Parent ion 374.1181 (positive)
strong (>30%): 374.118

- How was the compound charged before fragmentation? [M+H]+
- What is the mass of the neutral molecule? 373.1110
- what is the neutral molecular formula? C19H15N7S
- Which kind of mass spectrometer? Orbitrap ID-X
- Which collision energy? 20% (normalized)
